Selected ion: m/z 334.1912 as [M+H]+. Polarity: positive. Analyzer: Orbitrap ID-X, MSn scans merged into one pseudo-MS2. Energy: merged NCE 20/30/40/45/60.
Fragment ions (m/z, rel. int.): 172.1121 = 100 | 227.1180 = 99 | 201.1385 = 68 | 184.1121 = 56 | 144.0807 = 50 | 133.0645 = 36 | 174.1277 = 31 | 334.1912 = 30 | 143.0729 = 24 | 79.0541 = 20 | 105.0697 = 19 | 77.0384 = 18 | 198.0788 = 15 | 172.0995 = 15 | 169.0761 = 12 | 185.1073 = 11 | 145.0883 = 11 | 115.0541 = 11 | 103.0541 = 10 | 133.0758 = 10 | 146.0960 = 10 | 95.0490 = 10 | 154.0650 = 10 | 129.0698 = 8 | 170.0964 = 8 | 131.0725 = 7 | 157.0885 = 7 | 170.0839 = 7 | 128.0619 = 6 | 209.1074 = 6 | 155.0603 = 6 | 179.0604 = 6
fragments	227.1180 C14H15N2O+, 201.1385 C13H17N2+, 184.1121 C13H14N+, 172.1121 C12H14N+, 144.0807 C10H10N+
formula	C21H23N3O
groups	urea, benzene ring, indole
smiles	CCn1cc2c3c(cccc31)CN(C(=O)NCc1ccccc1)CC2
